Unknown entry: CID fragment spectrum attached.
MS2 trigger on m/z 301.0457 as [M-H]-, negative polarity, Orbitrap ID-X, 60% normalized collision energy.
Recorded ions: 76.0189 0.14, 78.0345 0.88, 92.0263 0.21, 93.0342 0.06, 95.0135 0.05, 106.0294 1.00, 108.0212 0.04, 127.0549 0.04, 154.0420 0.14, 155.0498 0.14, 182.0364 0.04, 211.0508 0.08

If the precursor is [M-H]-, then M = 301.0457 + 1.0073 = 302.0530 Da.
We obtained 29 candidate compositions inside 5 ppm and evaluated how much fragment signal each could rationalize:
C9H11ClN6O4 -0.2 ppm, 99%
C15H11FN2O2S +1.5 ppm, 100%
C12H12F2N2O3S -2.3 ppm, 97%
C14H10N2O6 -3.0 ppm, 100%
Equal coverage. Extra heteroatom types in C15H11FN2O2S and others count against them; C14H10N2O6 stands (-3.0 ppm, RDBE 11).
Annotated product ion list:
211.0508 C12H7N2O2-, loss of C2H2O4
108.0212 C6H4O2-, loss of C8H5N2O4
106.0294 C6H4NO-, loss of C8H5NO5
93.0342 C6H5O-, loss of C8H4N2O5
92.0263 C6H4O-, loss of C8H5N2O5
Substructure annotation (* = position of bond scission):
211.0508 *c1cc(N=Nc2ccc(O)c(*)c2)ccc1O
We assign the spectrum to Olsalazine, formula C14H10N2O6, SMILES O=C(O)c1cc(N=Nc2ccc(O)c(C(=O)O)c2)ccc1O.
Chemical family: Organoheterocyclic compounds / Azobenzenes
